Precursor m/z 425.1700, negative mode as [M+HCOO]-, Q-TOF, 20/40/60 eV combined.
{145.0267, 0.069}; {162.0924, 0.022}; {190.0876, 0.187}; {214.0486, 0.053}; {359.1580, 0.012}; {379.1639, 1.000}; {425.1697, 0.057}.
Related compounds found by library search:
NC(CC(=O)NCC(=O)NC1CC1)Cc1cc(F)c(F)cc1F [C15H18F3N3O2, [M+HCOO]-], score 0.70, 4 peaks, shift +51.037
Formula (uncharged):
C20H23F3N2O2
What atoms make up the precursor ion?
C21H24F3N2O4-
Label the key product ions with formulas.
379.1639 C20H22F3N2O2-; 214.0486 C10H7F3NO-; 190.0876 C11H12NO2-; 145.0267 C7H4F3-
What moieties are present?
alcohol; urea; benzene ring; trifluoromethyl
Tentative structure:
CC(NC(=O)NCC(O)CCc1ccccc1)c1ccc(C(F)(F)F)cc1
Compound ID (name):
3-(2-hydroxy-4-phenylbutyl)-1-[(1R)-1-[4-(trifluoromethyl)phenyl]ethyl]urea
